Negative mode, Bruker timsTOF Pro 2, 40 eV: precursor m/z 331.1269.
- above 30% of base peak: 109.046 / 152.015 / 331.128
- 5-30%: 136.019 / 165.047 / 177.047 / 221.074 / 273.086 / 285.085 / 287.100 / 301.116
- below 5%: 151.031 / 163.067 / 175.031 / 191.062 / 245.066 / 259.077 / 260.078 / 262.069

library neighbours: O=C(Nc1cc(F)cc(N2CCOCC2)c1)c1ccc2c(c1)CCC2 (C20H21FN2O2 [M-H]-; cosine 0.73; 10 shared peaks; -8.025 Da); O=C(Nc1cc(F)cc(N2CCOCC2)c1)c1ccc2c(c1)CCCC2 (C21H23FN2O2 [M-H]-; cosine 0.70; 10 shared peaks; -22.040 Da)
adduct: [M-H]-
formula: C18H18F2N2O2
smiles: Cc1cc(C(=O)Nc2cc(F)cc(N3CCOCC3)c2)ccc1F
